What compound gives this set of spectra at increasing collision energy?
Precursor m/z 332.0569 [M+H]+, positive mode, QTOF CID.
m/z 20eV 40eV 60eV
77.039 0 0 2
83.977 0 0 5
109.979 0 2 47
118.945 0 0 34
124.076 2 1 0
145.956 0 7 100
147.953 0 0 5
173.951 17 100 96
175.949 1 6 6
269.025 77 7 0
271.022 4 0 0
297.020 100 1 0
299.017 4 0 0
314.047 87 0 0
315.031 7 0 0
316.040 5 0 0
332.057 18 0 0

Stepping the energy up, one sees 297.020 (C13H11Cl2N2O2+) lose its lead to 145.956 (C5H2Cl2N+).
formula: C13H15Cl2N3O3
smiles: NC(=O)CC1(O)CCCN(C(=O)c2c(Cl)cncc2Cl)C1
